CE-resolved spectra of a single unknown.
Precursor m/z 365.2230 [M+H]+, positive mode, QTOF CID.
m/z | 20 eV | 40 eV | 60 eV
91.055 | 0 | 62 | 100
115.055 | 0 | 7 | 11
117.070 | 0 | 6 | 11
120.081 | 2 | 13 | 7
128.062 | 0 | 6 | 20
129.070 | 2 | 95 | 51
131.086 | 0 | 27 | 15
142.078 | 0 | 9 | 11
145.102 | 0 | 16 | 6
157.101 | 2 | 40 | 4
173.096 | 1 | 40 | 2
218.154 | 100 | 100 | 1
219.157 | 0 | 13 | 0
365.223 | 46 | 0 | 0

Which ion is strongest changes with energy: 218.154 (C14H20NO+) at the low end, 91.055 (C7H7+) at the high end.
1. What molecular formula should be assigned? C23H28N2O2
2. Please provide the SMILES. CC(NCC1(c2ccccc2)CCOCC1)C(=O)N1CCc2ccccc21
